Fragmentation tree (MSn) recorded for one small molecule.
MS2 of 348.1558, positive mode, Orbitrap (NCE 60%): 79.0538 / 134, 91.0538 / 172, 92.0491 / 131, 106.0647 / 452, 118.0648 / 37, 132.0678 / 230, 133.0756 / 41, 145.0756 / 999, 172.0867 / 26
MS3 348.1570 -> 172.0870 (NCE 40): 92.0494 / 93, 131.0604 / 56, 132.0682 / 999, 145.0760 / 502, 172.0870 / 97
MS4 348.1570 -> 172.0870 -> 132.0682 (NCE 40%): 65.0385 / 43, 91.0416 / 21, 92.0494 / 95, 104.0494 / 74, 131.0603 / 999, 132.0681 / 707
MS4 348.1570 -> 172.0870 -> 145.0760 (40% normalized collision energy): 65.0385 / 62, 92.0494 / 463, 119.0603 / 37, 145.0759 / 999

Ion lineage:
C18H18N7O+ -(C8H8N4O)-> C10H10N3+ -(C2H2N)-> C8H8N2+
C18H18N7O+ -(C8H8N4O)-> C10H10N3+ -(CHN)-> C9H9N2+
1. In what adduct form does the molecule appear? [M+H]+
2. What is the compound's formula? C18H17N7O
3. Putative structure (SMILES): C(C(=O)NCCc1nc2ccccc2[nH]1)(c1ccccc1)n1cnnn1
